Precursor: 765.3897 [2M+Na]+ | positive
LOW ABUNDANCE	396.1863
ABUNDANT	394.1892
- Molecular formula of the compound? C16H29N5O3S
- Which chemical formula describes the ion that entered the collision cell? C32H58N10NaO6S2+
- Sum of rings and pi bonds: 5
- Instrument: Bruker timsTOF Pro 2
- Energy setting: 20/40/60 eV combined
- Collision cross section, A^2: 274.9
